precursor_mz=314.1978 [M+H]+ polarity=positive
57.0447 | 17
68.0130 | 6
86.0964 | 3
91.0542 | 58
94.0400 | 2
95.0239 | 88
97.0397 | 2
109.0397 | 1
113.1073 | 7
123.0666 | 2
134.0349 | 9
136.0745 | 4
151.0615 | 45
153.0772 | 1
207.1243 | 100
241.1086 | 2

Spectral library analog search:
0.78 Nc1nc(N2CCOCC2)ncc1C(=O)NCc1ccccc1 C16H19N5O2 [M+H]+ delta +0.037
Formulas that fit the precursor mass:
C17H23N5O (+0.8 ppm), C14H24FN5O2 (-2.8 ppm), C9H27N7O3S (+2.9 ppm), C12H23F4N5 (+5.0 ppm); 8 CHNOPSFCl formulas within 5 ppm
What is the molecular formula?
C17H23N5O
Annotated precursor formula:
C17H24N5O+
Determine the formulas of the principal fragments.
207.1243 C10H15N4O+; 151.0615 C6H7N4O+; 136.0745 C6H8N4+; 134.0349 C6H4N3O+; 91.0542 C7H7+
Diagnostic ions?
91.0542 = benzyl/tropylium
Groups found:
amide; benzene ring; pyrimidine
Which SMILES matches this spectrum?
CCCCN(C)c1ncc(C(=O)NCc2ccccc2)c(N)n1
Identify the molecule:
4-AMINO-N-BENZYL-2-[BUTYL(METHYL)AMINO]PYRIMIDINE-5-CARBOXAMIDE
MS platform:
Orbitrap ID-X
CE:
60% (normalized)
